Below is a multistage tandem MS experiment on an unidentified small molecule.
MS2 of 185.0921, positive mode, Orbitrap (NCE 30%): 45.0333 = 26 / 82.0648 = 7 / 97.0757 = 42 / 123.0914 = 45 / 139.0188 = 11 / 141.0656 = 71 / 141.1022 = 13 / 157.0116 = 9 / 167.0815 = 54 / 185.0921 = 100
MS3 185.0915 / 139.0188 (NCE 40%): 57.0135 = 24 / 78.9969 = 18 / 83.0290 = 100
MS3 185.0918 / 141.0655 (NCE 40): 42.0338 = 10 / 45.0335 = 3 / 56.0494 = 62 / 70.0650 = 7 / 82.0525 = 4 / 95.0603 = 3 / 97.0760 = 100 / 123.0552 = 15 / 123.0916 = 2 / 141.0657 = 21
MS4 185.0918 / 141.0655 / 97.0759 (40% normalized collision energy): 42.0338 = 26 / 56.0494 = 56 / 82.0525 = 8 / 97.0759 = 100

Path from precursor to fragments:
C8H13N2O3+, minus C2H4O gives C6H9N2O2+, minus CO2 gives C5H9N2+
Ion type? [M+H]+. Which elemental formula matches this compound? C8H12N2O3. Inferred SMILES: Cc1nn(CCO)c(C)c1C(=O)O. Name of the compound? 1-(2-hydroxyethyl)-3,5-dimethyl-1H-pyrazole-4-carboxylic acid.
